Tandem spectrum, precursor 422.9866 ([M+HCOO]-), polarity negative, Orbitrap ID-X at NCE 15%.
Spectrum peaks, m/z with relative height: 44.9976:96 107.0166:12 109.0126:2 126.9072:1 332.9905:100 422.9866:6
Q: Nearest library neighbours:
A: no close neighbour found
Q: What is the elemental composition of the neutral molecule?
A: C12H12FIN2O3
Q: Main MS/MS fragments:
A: 332.9905 C11H11FIN2O-, 44.9976 CHO2-
Q: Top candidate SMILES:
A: CC(=O)NCC1CN(c2ccc(I)c(F)c2)C(=O)O1
